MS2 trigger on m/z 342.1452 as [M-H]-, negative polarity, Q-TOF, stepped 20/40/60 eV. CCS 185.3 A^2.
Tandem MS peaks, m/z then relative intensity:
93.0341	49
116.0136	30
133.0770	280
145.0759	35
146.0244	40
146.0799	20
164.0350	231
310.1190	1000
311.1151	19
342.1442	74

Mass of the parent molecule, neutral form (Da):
343.1532
Precursor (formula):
C18H20N3O4-
Losses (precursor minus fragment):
CH4O (methanol) to 310.1190
Formula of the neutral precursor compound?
C18H21N3O4
What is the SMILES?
COC1CC(c2nc(C)c(C)[nH]2)N(C(=O)c2ccc3c(c2)OCO3)C1
